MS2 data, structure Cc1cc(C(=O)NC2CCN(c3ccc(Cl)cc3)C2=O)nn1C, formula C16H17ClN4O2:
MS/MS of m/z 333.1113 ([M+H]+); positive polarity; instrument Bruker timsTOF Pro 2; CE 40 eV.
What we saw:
122.0716	3	C6H8N3+
123.0559	100	C6H7N2O+
131.0737	3	C9H9N+
138.0110	6	C7H5ClN+
140.0268	4	C7H7ClN+
166.0424	5	C9H9ClN+
194.0372	21	C10H9ClNO+
CCS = 182.2
